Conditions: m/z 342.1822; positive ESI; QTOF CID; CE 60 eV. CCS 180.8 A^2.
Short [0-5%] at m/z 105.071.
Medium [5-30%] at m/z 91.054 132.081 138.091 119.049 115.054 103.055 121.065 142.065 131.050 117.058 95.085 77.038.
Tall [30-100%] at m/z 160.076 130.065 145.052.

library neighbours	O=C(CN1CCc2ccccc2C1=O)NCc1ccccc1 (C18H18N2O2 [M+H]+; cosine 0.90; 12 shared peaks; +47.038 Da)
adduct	[M+H]+
formula	C19H23N3O3
fragments	160.076 C10H10NO+, 145.052 C9H7NO+, 138.091 C8H12NO+, 132.081 C9H10N+, 130.065 C9H8N+, 119.049 C8H7O+, 115.054 C9H7+, 91.054 C7H7+
diagnostic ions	91.054 = benzyl/tropylium
groups	amide, lactam, benzene ring
smiles	c1cccc2c1C(=O)N(CC(=O)NC13CCCCC1NC(=O)C3)CC2
